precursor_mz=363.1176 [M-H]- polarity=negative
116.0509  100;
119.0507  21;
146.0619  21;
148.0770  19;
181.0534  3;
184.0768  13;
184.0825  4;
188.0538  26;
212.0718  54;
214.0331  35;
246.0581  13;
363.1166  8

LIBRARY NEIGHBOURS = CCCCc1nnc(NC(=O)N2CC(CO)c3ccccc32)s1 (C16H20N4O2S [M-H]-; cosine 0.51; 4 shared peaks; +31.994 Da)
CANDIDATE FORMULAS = C21H20N2O2S (+0.9 ppm), C12H20F4N2O6 (-2.4 ppm), C9H20F3N6O4P (+3.6 ppm), C13H24F4N2OS2 (-4.8 ppm), C21H17FN2O3 (+7.0 ppm); 116 CHNOPSFCl formulas within 10 ppm
FORMULA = C21H20N2O2S
PRECURSOR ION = C21H19N2O2S-
SMILES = O=C(Cc1csc(Cc2ccccc2)n1)N1CCc2ccc(O)cc2C1
INSTRUMENT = Bruker timsTOF Pro 2
COLLISION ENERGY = 40 eV
CCS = 181.4
